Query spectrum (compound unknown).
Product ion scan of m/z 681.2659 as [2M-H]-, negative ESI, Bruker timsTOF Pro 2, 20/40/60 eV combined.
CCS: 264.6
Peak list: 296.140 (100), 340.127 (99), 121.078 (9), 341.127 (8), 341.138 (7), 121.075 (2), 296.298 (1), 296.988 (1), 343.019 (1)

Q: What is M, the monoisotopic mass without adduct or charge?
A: 341.1376
Q: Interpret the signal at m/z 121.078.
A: C7H9N2-
Q: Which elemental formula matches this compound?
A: C18H19N3O4
Q: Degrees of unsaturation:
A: 11
Q: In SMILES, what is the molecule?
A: O=C(NC(C(=O)O)c1ccc2c(c1)CCO2)c1cnn2c1CCCC2
